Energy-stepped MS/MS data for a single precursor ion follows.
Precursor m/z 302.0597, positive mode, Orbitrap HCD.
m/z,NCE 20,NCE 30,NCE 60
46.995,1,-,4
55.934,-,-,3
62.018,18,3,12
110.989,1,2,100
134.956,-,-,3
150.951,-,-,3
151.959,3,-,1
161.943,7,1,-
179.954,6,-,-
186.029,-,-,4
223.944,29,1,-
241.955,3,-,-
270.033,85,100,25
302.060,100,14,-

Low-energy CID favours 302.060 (C14H12N3O3S+), whereas high-energy CID favours 110.989 (C5H3OS+).
Question: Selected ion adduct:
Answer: [M+H]+
Question: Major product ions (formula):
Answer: 270.033 C13H8N3O2S+; 110.989 C5H3OS+
Question: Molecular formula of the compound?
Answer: C14H11N3O3S
Question: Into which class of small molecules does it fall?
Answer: Benzimidazoles
Question: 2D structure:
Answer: COC(=O)Nc1nc2ccc(C(=O)c3cccs3)cc2[nH]1
Question: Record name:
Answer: nocodazole
